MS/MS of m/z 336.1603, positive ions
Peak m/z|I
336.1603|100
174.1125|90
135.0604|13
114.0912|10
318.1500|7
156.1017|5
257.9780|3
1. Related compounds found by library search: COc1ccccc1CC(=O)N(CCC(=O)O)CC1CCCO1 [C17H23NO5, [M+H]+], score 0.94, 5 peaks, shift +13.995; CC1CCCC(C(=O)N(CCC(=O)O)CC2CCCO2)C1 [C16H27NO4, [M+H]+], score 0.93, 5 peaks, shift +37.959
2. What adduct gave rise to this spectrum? [M+H]+
3. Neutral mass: 335.1533
4. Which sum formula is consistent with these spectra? C18H22FNO4
5. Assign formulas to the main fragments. 318.1500 C18H21FNO3+; 174.1125 C8H16NO3+; 156.1017 C8H14NO2+; 135.0604 C9H8F+; 114.0912 C6H12NO+
6. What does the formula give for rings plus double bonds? 8
7. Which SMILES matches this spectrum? O=C(O)CCN(CC1CCCO1)C(=O)C1CCc2cc(F)ccc21
8. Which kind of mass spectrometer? Orbitrap ID-X
9. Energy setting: 15% (normalized)
